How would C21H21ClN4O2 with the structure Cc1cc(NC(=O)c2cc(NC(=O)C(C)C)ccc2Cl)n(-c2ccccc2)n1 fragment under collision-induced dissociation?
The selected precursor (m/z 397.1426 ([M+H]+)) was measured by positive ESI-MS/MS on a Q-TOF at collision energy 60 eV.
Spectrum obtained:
S (above 30% of base peak): 126.0109,154.0059,224.0480
M (5-30%): 99.0003,196.0529,90.0345,181.0293,126.9953,132.0805,133.0849
W (below 5%): 160.0764
